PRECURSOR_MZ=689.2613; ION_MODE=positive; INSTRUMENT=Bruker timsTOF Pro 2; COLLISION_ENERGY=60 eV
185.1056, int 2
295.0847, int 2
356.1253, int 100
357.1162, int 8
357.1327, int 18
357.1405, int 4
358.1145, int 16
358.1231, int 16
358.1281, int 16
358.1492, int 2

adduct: [2M+Na]+
formula: C16H20ClN5O
rdbe: 9
smiles: CN(C)c1ccc(C2CCCN2C(=O)c2cc(Cl)cn2C)nn1
